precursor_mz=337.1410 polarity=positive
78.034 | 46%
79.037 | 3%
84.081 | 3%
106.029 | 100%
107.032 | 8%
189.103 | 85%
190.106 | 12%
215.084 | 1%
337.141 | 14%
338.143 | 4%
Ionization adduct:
[M+H]+
So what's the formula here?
C17H16N6O2
For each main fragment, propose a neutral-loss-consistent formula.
189.103 C11H13N2O+, 106.029 C6H4NO+, 84.081 C5H10N+, 78.034 C5H4N+
Assigned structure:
O=C(c1cccnc1)N1CCCCC1c1nc(-c2ncccn2)no1
Instrument:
Bruker timsTOF Pro 2
CE:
20/40/60 eV combined
Collision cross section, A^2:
177.4
